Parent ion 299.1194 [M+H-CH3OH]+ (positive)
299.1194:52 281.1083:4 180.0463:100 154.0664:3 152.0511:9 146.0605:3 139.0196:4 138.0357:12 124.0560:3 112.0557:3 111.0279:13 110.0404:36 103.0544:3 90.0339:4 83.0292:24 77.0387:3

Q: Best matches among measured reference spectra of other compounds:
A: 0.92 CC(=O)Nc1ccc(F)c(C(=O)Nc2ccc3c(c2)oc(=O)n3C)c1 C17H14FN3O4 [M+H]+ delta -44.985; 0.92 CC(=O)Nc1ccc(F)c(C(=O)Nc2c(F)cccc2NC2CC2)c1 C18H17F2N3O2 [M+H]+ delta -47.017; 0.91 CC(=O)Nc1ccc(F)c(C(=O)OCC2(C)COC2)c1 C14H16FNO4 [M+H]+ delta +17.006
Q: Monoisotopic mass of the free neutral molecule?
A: 330.1380
Q: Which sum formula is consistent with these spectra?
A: C18H19FN2O3
Q: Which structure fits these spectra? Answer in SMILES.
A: COC(C)c1cccc(NC(=O)c2cc(NC(C)=O)ccc2F)c1
Q: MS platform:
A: Bruker timsTOF Pro 2
Q: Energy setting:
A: stepped 20/40/60 eV
Q: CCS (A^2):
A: 172.2
